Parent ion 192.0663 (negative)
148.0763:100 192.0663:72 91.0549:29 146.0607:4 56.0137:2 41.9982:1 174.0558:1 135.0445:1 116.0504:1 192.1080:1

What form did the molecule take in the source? [M-H]-. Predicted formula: C10H11NO3. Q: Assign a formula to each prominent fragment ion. 148.0763 C9H10NO-; 146.0607 C9H8NO-; 91.0549 C7H7-. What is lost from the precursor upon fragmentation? CO2 (carbon dioxide) to 148.0763, CH2O2 (formic acid (or H2O + CO)) to 146.0607. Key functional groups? carboxylic acid, amide, benzene ring. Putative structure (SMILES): Cc1ccc(C(=O)NCC(=O)O)cc1. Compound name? 4-Methylhippuric acid. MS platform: Orbitrap ID-X, MSn scans merged into one pseudo-MS2. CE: NCE 20/30/40/60 merged.
